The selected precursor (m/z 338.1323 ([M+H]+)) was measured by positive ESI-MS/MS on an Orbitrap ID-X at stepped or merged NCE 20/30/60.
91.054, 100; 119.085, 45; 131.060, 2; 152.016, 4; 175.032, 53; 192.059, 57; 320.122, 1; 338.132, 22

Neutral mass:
337.1249
Assigned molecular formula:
C19H19N3OS
Ion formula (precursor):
C19H20N3OS+
Which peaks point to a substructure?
91.054 = benzyl/tropylium
Putative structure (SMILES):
CCC(C(=O)NCc1nccnc1-c1cccs1)c1ccccc1
